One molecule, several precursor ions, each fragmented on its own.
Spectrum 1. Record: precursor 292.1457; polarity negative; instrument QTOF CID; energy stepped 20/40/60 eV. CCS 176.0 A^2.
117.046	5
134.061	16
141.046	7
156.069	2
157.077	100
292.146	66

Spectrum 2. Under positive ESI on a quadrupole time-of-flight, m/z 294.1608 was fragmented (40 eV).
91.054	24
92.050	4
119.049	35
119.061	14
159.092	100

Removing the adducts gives 293.1530 from 292.1457 as [M-H]-; 293.1535 from 294.1608 as [M+H]+.
What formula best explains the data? C18H19N3O. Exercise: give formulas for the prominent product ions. from the [M-H]- precursor, 157.077 C10H9N2-; 141.046 C9H5N2-; 134.061 C8H8NO-; 117.046 C7H5N2-. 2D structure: Cc1ccccc1C(=O)NC(C)(C)c1nc2ccccc2[nH]1.
